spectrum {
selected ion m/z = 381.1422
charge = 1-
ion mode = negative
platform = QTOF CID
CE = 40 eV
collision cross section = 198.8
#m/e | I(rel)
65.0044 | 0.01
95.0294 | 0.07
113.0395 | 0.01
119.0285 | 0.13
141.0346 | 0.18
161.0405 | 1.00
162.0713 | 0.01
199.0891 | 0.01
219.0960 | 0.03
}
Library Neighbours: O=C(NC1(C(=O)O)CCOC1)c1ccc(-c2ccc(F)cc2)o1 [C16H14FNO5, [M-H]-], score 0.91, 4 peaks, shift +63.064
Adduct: [M-H]-
Formula: C22H20F2N2O2
Smiles: O=C(NCC1CCN(c2ccc(F)cc2)C1)c1ccc(-c2ccccc2F)o1
Name: 5-(2-fluorophenyl)-N-{[1-(4-fluorophenyl)pyrrolidin-3-yl]methyl}furan-2-carboxamide
